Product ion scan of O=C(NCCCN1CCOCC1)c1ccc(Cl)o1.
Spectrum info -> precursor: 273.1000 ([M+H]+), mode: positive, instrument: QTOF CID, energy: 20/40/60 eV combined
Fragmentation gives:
{"mz_array": [72.9839, 128.9742, 158.0009, 186.0321, 273.1004], "intensity_array": [6, 100, 12, 49, 32]}
